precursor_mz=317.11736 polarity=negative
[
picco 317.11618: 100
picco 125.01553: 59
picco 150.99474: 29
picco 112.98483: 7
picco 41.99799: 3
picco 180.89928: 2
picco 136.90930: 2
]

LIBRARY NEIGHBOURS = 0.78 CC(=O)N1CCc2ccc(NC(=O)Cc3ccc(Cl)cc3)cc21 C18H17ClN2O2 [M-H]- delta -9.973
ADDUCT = [M-H]-
NEUTRAL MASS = 318.1247
CANDIDATE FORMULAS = C15H19N4O2P (+0.2 ppm), C11H24F2N2O2S2 (-0.3 ppm), C16H19ClN4O (-0.3 ppm), C16H18F4O2 (+1.1 ppm), C8H21Cl2FN8 (-1.2 ppm); 27 CHNOPSFCl formulas within 5 ppm
FORMULA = C16H19ClN4O
FRAGMENTS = 41.99799 CNO-
GROUPS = amide; benzene ring; pyrazole; aryl chloride
SMILES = CCn1nc(C)c(C=NNC(=O)Cc2ccc(Cl)cc2)c1C
INSTRUMENT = Orbitrap ID-X
COLLISION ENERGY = NCE 20
